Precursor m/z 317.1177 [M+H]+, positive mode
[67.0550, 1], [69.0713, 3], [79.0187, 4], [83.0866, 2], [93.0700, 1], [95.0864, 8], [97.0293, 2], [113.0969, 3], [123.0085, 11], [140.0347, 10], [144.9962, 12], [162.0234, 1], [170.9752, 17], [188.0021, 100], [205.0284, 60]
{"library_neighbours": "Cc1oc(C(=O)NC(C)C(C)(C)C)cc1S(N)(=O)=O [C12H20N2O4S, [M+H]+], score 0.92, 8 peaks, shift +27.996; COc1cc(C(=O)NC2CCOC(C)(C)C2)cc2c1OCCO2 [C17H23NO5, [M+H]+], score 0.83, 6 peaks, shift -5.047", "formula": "C13H20N2O5S", "smiles": "CCC1(NC(=O)c2cc(S(N)(=O)=O)c(C)o2)CCOCC1", "instrument": "Bruker timsTOF Pro 2", "collision_energy": "40 eV"}
